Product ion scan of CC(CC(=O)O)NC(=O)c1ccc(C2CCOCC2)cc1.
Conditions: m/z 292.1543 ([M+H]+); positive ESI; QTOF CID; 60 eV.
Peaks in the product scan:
77.040 28
79.056 17
91.055 100
103.055 22
105.035 10
105.071 52
115.055 80
117.071 30
127.055 9
128.063 60
131.050 12
131.086 8
133.066 16
141.071 4
143.050 4
144.058 5
145.066 3
146.073 7
171.081 4
189.092 49
CCS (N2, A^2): 175.5
